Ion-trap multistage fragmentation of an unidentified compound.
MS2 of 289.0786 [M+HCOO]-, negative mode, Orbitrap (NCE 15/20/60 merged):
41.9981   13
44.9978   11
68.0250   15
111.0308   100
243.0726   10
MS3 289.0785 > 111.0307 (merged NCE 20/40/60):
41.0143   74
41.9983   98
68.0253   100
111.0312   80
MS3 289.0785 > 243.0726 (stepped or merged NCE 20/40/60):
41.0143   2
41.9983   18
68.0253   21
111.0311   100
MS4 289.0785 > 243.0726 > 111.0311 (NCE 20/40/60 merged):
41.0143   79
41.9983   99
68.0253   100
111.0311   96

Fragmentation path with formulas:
C9H13N4O7- -(C6H10O6)-> C3H3N4O-
C9H13N4O7- -(CH2O2)-> C8H11N4O5- -(C5H8O4)-> C3H3N4O-
- What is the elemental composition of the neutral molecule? C8H12N4O5
- What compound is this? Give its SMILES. NC(=O)c1ncn(C2OC(CO)C(O)C2O)n1
- Title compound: ribavirin
- Family-level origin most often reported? Trichocomaceae
